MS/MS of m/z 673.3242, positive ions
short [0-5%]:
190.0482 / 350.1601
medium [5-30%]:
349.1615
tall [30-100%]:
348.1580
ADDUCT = [2M+Na]+
FORMULA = C20H23NO3
PRECURSOR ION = C40H46N2NaO6+
SMILES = Cc1cccc(C2(NC(=O)c3occ4c3CCOC4)CCCC2)c1
INSTRUMENT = Bruker timsTOF Pro 2
COLLISION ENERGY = 40 eV
CCS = 249.2
